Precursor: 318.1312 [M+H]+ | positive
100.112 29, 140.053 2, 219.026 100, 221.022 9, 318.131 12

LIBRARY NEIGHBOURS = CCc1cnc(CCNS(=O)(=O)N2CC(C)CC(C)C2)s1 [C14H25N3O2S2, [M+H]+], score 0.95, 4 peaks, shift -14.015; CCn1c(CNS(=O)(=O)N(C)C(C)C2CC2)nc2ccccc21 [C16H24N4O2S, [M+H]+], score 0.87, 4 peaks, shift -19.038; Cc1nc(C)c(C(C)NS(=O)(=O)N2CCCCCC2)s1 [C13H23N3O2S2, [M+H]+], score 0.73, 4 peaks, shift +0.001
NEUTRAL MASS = 317.1232
FORMULA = C13H23N3O2S2
GROUPS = sulfonamide, piperidine, thiazole
SMILES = CCc1cnc(CCNS(=O)(=O)N2CCCC(C)C2)s1
INSTRUMENT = Bruker timsTOF Pro 2
COLLISION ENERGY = 20 eV
CCS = 173.3
